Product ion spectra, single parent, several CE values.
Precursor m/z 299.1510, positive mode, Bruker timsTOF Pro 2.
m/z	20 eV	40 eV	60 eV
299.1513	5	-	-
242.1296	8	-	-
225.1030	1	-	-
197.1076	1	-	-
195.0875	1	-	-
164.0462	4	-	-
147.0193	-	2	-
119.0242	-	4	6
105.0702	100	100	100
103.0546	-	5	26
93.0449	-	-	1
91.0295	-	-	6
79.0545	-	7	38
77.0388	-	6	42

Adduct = [M+H]+
Fragments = 105.0702 C8H9+, 103.0546 C8H7+, 79.0545 C6H7+, 77.0388 C6H5+
Formula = C16H18N4O2
Smiles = c1cc(CN(C)C(=O)Nc2cccc(C(N)=O)n2)ccc1C
